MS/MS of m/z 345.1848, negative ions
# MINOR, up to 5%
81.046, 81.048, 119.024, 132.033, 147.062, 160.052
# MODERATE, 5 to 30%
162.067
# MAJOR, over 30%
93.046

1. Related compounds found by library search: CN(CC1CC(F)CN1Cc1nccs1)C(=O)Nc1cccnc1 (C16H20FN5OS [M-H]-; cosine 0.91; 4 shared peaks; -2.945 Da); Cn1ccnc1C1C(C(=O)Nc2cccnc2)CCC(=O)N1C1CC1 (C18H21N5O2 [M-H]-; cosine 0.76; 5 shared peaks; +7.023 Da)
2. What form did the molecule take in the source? [M-H]-
3. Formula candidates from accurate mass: C17H23FN6O (+1.0 ppm), C18H31ClO4 (+2.9 ppm), C16H27F5O2 (-3.0 ppm), C19H26N2O4 (+8.1 ppm); 37 CHNOPSFCl formulas within 10 ppm
4. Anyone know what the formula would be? C17H23FN6O
5. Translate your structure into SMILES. CN(CC1CC(F)CN1Cc1nccn1C)C(=O)Nc1cccnc1
6. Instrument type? Bruker timsTOF Pro 2
7. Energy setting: 60 eV
8. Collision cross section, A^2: 181.9
